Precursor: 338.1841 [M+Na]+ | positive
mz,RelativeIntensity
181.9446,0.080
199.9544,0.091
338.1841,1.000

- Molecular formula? C18H25N3O2
- Instrument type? Orbitrap ID-X
- Energy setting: 20% (normalized)
